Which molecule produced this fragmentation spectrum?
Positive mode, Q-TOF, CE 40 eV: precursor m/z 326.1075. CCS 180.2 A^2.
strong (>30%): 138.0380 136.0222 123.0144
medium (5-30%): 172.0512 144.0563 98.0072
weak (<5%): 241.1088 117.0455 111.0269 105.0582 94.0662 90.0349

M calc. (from [M+H]+): 326.1075 - 1.0073 = 325.1002 Da
Formula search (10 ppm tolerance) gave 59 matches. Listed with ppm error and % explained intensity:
C16H15N5OS +1.5 ppm, 95%
C13H16FN5O2S -2.0 ppm, 98%
C14H20N3O2PS -3.6 ppm, 96%
C15H20ClN3OS -4.1 ppm, 95%
C10H17F2N5O3S -5.5 ppm, 91%
Tied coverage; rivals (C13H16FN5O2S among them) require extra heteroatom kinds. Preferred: C16H15N5OS, +1.5 ppm, RDBE 12.
Fragment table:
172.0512 C9H6N3O+, loss of C7H10N2S
138.0380 C7H8NS+, loss of C9H8N4O
136.0222 C7H6NS+, loss of C9H10N4O
123.0144 C6H5NS+, loss of C10H11N4O
98.0072 C4H4NS+, loss of C12H12N4O
These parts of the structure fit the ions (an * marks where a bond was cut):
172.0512 *C(=O)c1cccc(-n2cncn2)c1
138.0380 *C(c1nccs1)C1CC1
136.0222 *C(c1nccs1)C1CC1
98.0072 *C(*)c1nccs1
The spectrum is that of N-[cyclopropyl(1,3-thiazol-2-yl)methyl]-3-(1H-1,2,4-triazol-1-yl)benzamide, C16H15N5OS, SMILES c1(-n2cncn2)cccc(C(=O)NC(c2nccs2)C2CC2)c1.
